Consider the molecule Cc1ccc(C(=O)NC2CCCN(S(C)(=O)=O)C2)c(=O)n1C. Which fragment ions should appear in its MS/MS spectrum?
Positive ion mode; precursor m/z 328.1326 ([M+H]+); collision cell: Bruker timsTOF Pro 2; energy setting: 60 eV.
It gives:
# mz	height
150.055	100
92.050	35
120.045	14
84.081	9
94.065	8
122.061	5
65.039	4
107.037	4
149.072	3
67.054	2
CCS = 172.3
